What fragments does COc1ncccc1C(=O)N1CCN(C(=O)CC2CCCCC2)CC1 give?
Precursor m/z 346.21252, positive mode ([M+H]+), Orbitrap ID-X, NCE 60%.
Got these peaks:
STRONG (over 30%) at m/z 136.03924 [C7H6NO2+] / 154.04982 / 55.05402 [C4H7+].
MEDIUM (5 to 30%) at m/z 96.04415 [C5H6NO+] / 80.04921 [C5H6N+] / 97.10096 [C7H13+].
WEAK (up to 5%) at m/z 78.03359 [C5H4N+] / 108.04421 [C6H6NO+].
